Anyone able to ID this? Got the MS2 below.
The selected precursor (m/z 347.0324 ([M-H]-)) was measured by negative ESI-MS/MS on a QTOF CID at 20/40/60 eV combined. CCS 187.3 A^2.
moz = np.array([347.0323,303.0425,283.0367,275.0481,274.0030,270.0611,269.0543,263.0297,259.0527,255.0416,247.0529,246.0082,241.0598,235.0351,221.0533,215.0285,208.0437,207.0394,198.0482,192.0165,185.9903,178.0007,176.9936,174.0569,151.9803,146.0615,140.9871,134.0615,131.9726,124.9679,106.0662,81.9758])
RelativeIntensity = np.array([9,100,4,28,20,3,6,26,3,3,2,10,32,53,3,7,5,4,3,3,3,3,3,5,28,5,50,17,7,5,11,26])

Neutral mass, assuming [M-H]-: 347.0324 + 1.0073 = 348.0397 Da.
Against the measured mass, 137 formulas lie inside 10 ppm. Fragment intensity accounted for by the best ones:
C13H11F3N2O4S +1.5 ppm, 99%
C10H12F4N2O5S -1.8 ppm, 95%
C9H16ClF2N4O2PS +2.5 ppm, 98%
The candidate C13H11F3N2O4S wins on explained fragment intensity; error +1.5 ppm, RDBE 8.
My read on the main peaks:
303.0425 C12H10F3N2O2S-, loss of carbon dioxide (CO2)
274.0030 C10H5F3N2O2S-, loss of C3H5O2
263.0297 C12H8FN2O2S-, loss of CH2F2O2
134.0615 C8H8NO-, loss of C5H2F3NO3S
131.9726 C4F2NS-, loss of C9H10FNO4
106.0662 C7H8N-, loss of C6H2F3NO4S
81.9758 C3NS-, loss of C10H10F3NO4
Substructures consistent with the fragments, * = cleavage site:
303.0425 *c1coc(C(=O)NC(CC)c2nc(C(F)(F)F)cs2)c1
274.0030 *c1coc(C(=O)NC(*)c2nc(C(F)(F)F)cs2)c1
81.9758 *c1csc(*)n1
Conclusion: 5-({1-[4-(trifluoromethyl)-1,3-thiazol-2-yl]propyl}carbamoyl)furan-3-carboxylic acid, C13H11F3N2O4S, CCC(NC(=O)c1cc(C(=O)O)co1)c1nc(C(F)(F)F)cs1.
Note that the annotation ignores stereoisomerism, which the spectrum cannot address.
